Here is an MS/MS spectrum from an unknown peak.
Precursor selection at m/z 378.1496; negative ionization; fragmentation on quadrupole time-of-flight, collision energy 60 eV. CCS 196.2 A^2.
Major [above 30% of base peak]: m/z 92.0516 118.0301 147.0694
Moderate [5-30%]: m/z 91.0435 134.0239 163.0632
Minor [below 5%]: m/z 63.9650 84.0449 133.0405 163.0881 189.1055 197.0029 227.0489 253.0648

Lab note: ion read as [M-H]-, so M = 378.1496 + 1.0073 = 379.1569 Da.
Exam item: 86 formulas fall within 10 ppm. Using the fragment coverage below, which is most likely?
C16H19F2N7O2 +0.1 ppm, 99%
C18H25N3O4S +0.8 ppm, 99%
C11H25N9O2S2 -1.0 ppm, 99%
C21H22ClN5 +1.3 ppm, 99%
C19H21N7S -2.7 ppm, 99%
Fragment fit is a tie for C18H25N3O4S and C21H22ClN5. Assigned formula C18H25N3O4S (+0.8 ppm, RDBE 8).
The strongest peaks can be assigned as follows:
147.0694 C9H9NO-, loss of C9H15N2O3S
118.0301 C7H4NO-, loss of C11H20N2O3S
92.0516 C6H6N-, loss of C12H18N2O4S
91.0435 C6H5N-, loss of C12H19N2O4S
84.0449 C4H6NO-, loss of C14H18N2O3S
Give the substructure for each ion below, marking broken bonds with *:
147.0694 *c1ccc(NC(=O)CC)cc1
118.0301 *C(=O)Nc1ccc(*)cc1
92.0516 *Nc1ccc(*)cc1
91.0435 *Nc1ccc(*)cc1
Conclusion: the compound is CCC(=O)Nc1ccc(S(=O)(=O)NC2CCN(C(=O)C3CC3)CC2)cc1, formula C18H25N3O4S.
